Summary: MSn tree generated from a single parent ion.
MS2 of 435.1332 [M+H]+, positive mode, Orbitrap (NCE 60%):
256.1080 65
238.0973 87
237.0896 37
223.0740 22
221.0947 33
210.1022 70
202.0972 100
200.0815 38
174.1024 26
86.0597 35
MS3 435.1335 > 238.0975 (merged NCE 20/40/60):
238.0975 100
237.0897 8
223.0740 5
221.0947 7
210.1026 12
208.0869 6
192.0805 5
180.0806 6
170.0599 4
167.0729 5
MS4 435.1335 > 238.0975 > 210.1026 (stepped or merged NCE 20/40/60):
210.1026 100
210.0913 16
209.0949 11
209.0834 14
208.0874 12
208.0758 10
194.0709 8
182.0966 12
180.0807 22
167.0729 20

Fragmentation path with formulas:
C19H23N4O6S+ -(C5H11NO5S)-> C14H12N3O+ -(CO)-> C13H12N3+
1. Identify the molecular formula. C19H22N4O6S
2. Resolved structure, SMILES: COc1ccc(-c2c(C)nn3c2NC(=O)CCC3=O)cc1S(=O)(=O)N1CCOCC1
3. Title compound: 3-[4-METHOXY-3-(MORPHOLINE-4-SULFONYL)PHENYL]-2-METHYL-4H,5H,6H,7H,8H-PYRAZOLO[1,5-A][1,3]DIAZEPINE-5,8-DIONE
